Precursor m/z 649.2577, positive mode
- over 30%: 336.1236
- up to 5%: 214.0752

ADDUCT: [2M+Na]+
FORMULA: C16H16FN5O
SMILES: Cc1cc(CC(=O)Nc2cc(C)n(-c3cccc(F)c3)n2)n[nH]1
INSTRUMENT: Bruker timsTOF Pro 2
COLLISION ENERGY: 40 eV
CCS: 246.6
